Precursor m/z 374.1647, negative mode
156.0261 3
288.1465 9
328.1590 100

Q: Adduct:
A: [M+HCOO]-
Q: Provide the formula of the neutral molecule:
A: C14H21F2N5O2
Q: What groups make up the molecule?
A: lactam, urea, piperazine, pyrazole
Q: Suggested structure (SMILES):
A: CC(C)Cn1ncc(NC(=O)N2CCNC(=O)C2C)c1C(F)F
Q: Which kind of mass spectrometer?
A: Orbitrap ID-X
Q: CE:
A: NCE 20%
